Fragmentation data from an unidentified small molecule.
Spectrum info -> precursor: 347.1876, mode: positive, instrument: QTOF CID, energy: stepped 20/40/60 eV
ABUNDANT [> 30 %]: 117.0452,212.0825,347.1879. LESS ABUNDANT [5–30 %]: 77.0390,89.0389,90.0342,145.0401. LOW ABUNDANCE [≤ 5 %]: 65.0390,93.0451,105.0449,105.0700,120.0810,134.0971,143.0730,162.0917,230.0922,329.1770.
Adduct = [M+H]+
Diagnostic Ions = 77.0390 = phenyl
Formula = C21H22N4O
Smiles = c1ccccc1-n1nc(C(=O)N(C)c2cccc(C)c2C)nc1C1CC1
